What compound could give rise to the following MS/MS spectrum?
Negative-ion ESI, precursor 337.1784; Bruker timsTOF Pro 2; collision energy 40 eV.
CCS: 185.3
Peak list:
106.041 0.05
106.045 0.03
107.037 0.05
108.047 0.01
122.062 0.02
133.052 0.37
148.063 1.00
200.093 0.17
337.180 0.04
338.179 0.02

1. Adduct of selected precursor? [M-H]-
2. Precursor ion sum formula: C18H21N6O-
3. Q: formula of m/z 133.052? C6H5N4-
4. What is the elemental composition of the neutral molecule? C18H22N6O
5. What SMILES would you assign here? COc1ccccc1N1CCCC(Nc2ccc3nnc(C)n3n2)C1
